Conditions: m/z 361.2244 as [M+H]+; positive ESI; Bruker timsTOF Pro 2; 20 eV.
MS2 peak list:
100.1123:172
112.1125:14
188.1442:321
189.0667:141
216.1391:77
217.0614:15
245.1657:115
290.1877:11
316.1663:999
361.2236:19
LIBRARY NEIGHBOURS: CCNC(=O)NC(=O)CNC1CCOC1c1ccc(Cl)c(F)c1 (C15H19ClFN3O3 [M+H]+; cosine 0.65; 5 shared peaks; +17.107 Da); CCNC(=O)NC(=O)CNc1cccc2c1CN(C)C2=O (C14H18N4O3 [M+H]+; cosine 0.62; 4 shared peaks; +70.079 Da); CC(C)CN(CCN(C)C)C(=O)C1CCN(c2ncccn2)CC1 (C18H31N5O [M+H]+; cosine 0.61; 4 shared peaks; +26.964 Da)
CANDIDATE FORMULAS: C14H31F3N4OS (+0.2 ppm), C16H29FN4O4 (-0.4 ppm), C19H28N4O3 (+2.7 ppm), C15H32F3N2O2P (+4.9 ppm), C13H29N8O2P (+5.6 ppm); 28 CHNOPSFCl formulas within 10 ppm
FORMULA: C19H28N4O3
FRAGMENTS: 316.1663 C17H22N3O3+; 245.1657 C15H21N2O+; 216.1391 C14H18NO+; 189.0667 C10H9N2O2+; 188.1442 C13H18N+; 100.1123 C6H14N+
SMILES: CCNC(=O)NC(=O)CNC(C(=O)N1CCC(C)CC1)c1ccccc1
